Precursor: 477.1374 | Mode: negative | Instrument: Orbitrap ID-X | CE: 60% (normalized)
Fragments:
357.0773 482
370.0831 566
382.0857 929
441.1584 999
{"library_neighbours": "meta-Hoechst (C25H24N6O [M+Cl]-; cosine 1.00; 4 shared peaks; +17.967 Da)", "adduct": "[M+Cl]-", "neutral_mass": "442.1673", "candidate_formulas": "C25H23ClN6 (+1.6 ppm), C23H22N8S (-1.8 ppm), C19H33ClF2N2OS2 (-2.5 ppm), C15H28F6N4S2 (+4.6 ppm); 109 CHNOPSFCl formulas within 5 ppm", "formula": "C25H23ClN6", "fragments": "441.1584 C25H22ClN6-; 382.0857 C22H13ClN5-; 357.0773 C20H12ClN5-", "smiles": "N1(C)CCN(c2ccc3nc(-c4ccc5nc(-c6ccc(Cl)cc6)[nH]c5c4)[nH]c3c2)CC1"}
